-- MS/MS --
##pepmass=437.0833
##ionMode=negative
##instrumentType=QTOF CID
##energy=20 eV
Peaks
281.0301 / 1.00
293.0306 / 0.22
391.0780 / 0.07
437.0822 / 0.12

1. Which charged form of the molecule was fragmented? [M+HCOO]-
2. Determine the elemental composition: C17H21BrN4O2
3. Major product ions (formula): 391.0780 C17H20BrN4O2-, 281.0301 C12H14BrN2O-
4. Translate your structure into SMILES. Cc1noc(CCNC(=O)NC2CCCCc3cc(Br)ccc32)n1
